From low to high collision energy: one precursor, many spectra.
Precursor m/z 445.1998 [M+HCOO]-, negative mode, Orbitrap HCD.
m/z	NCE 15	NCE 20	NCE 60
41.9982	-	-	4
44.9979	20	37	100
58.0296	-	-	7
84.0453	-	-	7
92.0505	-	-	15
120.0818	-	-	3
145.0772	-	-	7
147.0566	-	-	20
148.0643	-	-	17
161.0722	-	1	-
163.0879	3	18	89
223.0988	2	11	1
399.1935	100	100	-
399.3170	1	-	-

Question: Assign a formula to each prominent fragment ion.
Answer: 399.1935 C23H23N6O-, 223.0988 C13H11N4-, 163.0879 C9H11N2O-, 148.0643 C8H8N2O-, 147.0566 C8H7N2O-, 92.0505 C6H6N-
Question: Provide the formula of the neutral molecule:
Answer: C23H24N6O
Question: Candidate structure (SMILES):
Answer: Cc1ccc(-c2nc3cnccn3c2NCCC(=O)NC(C)c2ccccn2)cc1
